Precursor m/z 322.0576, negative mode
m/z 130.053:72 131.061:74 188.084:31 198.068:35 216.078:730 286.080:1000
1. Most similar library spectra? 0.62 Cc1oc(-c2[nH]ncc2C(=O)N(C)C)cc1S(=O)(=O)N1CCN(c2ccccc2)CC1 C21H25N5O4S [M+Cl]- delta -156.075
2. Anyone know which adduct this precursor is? [M+Cl]-
3. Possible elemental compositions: C12H12F3N3O2 (+0.1 ppm), C9H19ClFN3O2S (+4.0 ppm), C9H21NO5S2 (+7.3 ppm), C10H11F6N3 (+8.6 ppm), C8H8F3N9 (+9.5 ppm); 34 CHNOPSFCl formulas within 10 ppm
4. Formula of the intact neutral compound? C12H12F3N3O2
5. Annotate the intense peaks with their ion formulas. 286.080 C12H11F3N3O2-, 216.078 C11H10N3O2-, 198.068 C11H8N3O-, 131.061 C8H7N2-, 130.053 C8H6N2-
6. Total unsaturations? 7
7. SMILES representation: Cc1c(C(=O)NCC(O)C(F)(F)F)ccc2cncn12
8. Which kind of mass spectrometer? Bruker timsTOF Pro 2
9. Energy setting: stepped 20/40/60 eV
10. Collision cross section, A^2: 222.6
